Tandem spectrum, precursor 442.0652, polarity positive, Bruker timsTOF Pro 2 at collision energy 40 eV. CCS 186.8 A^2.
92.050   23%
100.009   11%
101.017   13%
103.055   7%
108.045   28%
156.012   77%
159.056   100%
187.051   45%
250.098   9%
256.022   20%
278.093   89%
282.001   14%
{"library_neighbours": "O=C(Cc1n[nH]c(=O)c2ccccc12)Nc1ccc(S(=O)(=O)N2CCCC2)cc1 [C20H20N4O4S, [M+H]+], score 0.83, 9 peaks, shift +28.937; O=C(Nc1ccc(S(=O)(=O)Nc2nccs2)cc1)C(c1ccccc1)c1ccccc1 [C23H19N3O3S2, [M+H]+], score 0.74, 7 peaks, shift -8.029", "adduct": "[M+H]+", "formula": "C19H15N5O4S2", "groups": "amide, sulfonamide, benzene ring, thiazole", "smiles": "c1(S(=O)(=O)Nc2nccs2)ccc(NC(=O)Cc2n[nH]c(=O)c3ccccc23)cc1"}
